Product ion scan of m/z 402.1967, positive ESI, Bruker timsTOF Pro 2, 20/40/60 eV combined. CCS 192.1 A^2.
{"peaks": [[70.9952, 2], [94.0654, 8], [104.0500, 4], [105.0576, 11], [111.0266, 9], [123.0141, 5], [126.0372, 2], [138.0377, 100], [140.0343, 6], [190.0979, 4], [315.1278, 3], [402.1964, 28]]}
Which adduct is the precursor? [M+H]+
Formula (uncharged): C20H27N5O2S
Assigned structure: O=C(c1cnn2c1CC(CNCc1cnc(C3CC3)s1)CC2)N1CCOCC1
